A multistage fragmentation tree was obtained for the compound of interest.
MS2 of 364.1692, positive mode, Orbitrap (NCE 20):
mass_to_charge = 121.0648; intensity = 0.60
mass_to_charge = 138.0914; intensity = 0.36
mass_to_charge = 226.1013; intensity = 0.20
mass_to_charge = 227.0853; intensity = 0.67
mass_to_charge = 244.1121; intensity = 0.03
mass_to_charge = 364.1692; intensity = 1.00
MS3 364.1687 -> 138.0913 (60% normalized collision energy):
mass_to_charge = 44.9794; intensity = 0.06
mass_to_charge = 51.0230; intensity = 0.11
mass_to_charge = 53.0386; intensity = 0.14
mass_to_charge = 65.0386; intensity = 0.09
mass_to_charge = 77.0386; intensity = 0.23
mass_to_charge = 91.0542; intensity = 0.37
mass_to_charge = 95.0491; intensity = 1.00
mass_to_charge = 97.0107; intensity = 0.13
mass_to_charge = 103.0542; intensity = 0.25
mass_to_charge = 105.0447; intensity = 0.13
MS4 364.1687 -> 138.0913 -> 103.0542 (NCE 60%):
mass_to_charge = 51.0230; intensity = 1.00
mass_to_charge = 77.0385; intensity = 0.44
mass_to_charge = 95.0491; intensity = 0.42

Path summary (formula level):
C18H26N3O3S+ -(C10H14N2O2S)-> C8H12NO+ -(H5NO)-> C8H7+
Ion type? [M+H]+
Based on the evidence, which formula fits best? C18H25N3O3S
Class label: Organoheterocyclic compounds / Biotin and derivatives
Annotation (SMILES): O=C(CCCCC1SCC2NC(=O)NC21)NCCc1ccc(O)cc1
Compound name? Biotinyl tyramide
